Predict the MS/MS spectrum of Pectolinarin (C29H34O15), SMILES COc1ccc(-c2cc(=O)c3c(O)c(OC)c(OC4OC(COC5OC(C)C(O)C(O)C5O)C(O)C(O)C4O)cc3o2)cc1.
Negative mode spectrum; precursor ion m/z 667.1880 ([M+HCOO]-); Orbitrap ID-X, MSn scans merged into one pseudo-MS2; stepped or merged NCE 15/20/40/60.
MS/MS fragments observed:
621.184	3
313.070	89
298.047	39
283.024	100
255.029	19
227.034	8
183.045	9
164.983	8
163.004	22
135.009	8
117.034	22
65.003	5
